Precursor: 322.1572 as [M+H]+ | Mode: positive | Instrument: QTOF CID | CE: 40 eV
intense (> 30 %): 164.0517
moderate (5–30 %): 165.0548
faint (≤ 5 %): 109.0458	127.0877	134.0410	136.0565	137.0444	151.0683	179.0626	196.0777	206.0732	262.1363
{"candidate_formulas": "C16H20FN3O3 (+3.3 ppm), C12H19N9S (+4.7 ppm), C9H17F2N9O2 (+8.1 ppm); 35 CHNOPSFCl formulas within 10 ppm", "formula": "C16H20FN3O3", "smiles": "COC(=O)c1cc(F)c(C)c(NCc2nnc(C(C)(C)C)o2)c1", "name": "methyl 3-{[(5-tert-butyl-1,3,4-oxadiazol-2-yl)methyl]amino}-5-fluoro-4-methylbenzoate"}
